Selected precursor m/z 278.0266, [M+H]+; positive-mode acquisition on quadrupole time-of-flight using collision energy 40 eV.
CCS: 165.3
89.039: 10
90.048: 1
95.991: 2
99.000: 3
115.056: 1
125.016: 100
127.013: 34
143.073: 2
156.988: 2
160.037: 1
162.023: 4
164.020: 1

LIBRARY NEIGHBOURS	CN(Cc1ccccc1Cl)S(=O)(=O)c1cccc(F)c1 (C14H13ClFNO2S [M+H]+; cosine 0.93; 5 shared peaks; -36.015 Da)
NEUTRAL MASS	277.0189
FORMULA	C11H8ClN5S
FRAGMENTS	125.016 C7H6Cl+; 89.039 C7H5+
RDBE	10
SMILES	Clc1ccc(CSc2ccc3nnnn3n2)cc1
